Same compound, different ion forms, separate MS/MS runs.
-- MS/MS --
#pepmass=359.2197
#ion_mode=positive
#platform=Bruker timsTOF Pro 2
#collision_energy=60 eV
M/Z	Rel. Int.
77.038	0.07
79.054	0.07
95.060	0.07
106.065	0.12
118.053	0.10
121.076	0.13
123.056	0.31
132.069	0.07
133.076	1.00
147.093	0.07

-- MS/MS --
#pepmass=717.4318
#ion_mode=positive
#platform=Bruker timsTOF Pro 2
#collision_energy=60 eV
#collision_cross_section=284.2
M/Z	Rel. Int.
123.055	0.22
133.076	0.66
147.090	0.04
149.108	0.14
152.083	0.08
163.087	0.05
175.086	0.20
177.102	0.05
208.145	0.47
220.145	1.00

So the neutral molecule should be 358.2124 from 359.2197 as [M+H]+, 358.2123 from 717.4318 as [2M+H]+.
Formula: C18H26N6O2
Fragments: from the [M+H]+ precursor, 133.076 C8H9N2+; 123.056 C6H7N2O+; 121.076 C7H9N2+; 118.053 C7H6N2+; 106.065 C7H8N+
Smiles: CCN1C(=O)CCC(CNC(=O)c2cc(C)n(C)n2)C1c1cnn(C)c1
